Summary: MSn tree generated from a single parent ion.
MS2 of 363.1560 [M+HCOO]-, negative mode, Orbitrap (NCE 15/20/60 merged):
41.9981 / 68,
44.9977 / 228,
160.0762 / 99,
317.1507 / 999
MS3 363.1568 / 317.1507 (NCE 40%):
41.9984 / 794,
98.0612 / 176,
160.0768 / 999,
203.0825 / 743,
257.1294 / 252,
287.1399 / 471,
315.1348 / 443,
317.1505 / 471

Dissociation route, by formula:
C18H23N2O6-, minus CH2O2 gives C17H21N2O4-
{"formula": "C17H22N2O4", "smiles": "C1COCCC1(CO)NC(=O)c1cccc(N2CCCC2=O)c1"}
